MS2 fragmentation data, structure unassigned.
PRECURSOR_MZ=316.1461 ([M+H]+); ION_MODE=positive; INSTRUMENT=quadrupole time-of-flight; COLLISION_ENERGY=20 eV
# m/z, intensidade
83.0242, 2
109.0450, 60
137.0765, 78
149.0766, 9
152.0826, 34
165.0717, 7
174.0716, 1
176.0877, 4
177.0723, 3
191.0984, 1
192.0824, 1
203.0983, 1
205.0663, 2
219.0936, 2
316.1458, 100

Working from [M+H]+: M = 316.1461 - 1.0073 = 315.1388 Da.
formula_candidates=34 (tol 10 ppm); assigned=C17H18FN3O2; error=+1.6 ppm; rdbe=10
Fragment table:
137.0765 C9H10F+, loss of C8H9N3O2
109.0450 C7H6F+, loss of C10H13N3O2; fluorobenzyl
Fragment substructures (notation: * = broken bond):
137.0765 *C(C)Cc1cccc(F)c1
109.0450 *Cc1cccc(F)c1
The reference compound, CCCc1nc(-c2noc(C(C)Cc3cccc(F)c3)n2)co1, has the formula C17H18FN3O2.
